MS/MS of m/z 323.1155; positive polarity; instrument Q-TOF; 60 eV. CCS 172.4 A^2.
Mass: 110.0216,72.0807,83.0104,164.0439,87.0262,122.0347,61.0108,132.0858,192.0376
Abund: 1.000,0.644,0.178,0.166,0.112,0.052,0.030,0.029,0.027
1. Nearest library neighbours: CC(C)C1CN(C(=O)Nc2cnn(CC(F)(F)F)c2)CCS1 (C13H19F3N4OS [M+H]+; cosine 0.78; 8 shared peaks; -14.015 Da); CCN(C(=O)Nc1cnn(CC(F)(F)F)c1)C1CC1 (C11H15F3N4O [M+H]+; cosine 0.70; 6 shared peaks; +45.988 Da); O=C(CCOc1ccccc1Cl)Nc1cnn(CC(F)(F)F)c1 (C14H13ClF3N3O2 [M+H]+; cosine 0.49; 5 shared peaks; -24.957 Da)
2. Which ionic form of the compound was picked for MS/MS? [M+H]+
3. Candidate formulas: C14H21ClF2N2S (+0.1 ppm), C11H16F2N4O5 (-2.0 ppm), C12H17F3N4OS (+2.2 ppm); 61 CHNOPSFCl formulas within 10 ppm
4. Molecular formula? C12H17F3N4OS
5. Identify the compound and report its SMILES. CC1(C)CN(C(=O)Nc2cnn(CC(F)(F)F)c2)CCS1
6. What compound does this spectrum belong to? 2,2-dimethyl-N-[1-(2,2,2-trifluoroethyl)-1H-pyrazol-4-yl]thiomorpholine-4-carboxamide
